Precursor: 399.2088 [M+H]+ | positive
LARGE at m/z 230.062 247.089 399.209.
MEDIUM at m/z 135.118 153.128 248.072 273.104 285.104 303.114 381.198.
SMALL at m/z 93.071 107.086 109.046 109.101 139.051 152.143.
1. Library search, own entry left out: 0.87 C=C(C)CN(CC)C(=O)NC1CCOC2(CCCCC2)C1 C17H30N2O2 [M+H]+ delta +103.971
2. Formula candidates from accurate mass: C23H27FN2O3 (+2.4 ppm), C19H31F4O2P (+4.4 ppm), C18H27F5N2O2 (+5.7 ppm); 81 CHNOPSFCl formulas within 10 ppm
3. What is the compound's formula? C23H27FN2O3
4. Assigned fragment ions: 303.114 C16H16FN2O3+; 247.089 C13H12FN2O2+; 230.062 C13H9FNO2+
5. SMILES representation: O=C(NC1CCOC2(CCCCC2)C1)c1cccnc1OCc1ccccc1F
6. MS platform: Bruker timsTOF Pro 2
7. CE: 20 eV
8. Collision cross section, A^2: 193.3
